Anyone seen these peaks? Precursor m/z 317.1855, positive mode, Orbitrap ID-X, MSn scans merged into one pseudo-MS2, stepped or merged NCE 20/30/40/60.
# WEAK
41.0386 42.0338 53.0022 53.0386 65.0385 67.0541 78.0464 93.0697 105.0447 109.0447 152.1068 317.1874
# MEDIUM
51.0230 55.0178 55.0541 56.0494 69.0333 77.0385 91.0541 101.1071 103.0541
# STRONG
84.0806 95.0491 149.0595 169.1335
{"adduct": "[M+H]+", "candidate_formulas": "C16H26F2N2S (-0.8 ppm), C18H24N2O3 (-1.5 ppm), C18H27ClF2 (+4.1 ppm); 14 CHNOPSFCl formulas within 5 ppm", "formula": "C18H24N2O3", "precursor_ion": "C18H25N2O3+", "smiles": "CCc1ccc(O)c(C(=O)N2CCC(NC(=O)C3CC3)CC2)c1", "name": "N-[1-(5-ethyl-2-hydroxybenzoyl)piperidin-4-yl]cyclopropanecarboxamide"}
